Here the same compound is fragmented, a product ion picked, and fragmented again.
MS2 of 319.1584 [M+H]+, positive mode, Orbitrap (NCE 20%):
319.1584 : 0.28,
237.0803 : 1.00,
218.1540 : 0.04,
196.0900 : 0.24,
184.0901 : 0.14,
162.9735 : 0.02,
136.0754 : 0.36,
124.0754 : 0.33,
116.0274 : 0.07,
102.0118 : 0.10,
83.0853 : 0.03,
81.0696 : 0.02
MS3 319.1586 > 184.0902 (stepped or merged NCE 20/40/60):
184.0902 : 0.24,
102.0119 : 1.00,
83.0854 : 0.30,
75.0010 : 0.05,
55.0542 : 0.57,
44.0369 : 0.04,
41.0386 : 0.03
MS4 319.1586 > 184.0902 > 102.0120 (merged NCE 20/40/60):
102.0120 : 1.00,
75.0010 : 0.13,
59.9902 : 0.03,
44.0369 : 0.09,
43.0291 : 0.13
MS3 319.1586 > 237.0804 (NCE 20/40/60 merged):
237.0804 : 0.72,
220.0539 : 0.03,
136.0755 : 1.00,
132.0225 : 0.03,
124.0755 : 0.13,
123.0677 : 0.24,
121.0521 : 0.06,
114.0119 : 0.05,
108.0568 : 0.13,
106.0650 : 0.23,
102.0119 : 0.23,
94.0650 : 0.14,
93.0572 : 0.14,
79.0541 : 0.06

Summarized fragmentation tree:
C16H23N4OS+ -(C8H9NO)-> C8H14N3S+ -(C6H10)-> C2H4N3S+
C16H23N4OS+ -(C6H10)-> C10H13N4OS+
Formula	C16H22N4OS
Smiles	COc1cccc(NCc2n[nH]c(=S)n2C2CCCCC2)c1
